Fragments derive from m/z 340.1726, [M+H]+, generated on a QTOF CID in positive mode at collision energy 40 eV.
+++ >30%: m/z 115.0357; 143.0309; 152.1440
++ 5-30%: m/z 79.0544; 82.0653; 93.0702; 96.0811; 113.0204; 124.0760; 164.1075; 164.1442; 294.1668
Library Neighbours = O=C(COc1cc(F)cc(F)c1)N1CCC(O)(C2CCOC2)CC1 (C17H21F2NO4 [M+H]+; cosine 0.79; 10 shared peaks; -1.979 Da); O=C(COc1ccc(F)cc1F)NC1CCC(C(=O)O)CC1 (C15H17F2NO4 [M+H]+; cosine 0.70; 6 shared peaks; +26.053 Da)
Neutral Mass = 339.1646
Formula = C18H23F2NO3
Smiles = O=C(COc1cc(F)cc(F)c1)N1CCC(O)C(C2CCCC2)C1
